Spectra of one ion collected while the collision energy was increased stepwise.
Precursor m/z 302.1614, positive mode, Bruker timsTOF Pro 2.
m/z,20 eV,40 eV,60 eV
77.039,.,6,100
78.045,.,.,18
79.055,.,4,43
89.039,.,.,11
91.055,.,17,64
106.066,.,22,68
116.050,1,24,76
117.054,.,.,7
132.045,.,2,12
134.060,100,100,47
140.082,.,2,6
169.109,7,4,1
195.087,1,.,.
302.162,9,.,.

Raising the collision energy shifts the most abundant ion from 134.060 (C8H8NO+) to 77.039 (C6H5+).
Q: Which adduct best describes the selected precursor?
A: [M+H]+
Q: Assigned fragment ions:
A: 134.060 C8H8NO+, 132.045 C8H6NO+, 116.050 C8H6N+, 106.066 C7H8N+, 91.055 C7H7+, 89.039 C7H5+, 79.055 C6H7+, 77.039 C6H5+
Q: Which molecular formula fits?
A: C15H19N5O2
Q: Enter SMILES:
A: CNc1ccccc1C(=O)N1CCCC(c2nc(=O)[nH][nH]2)C1
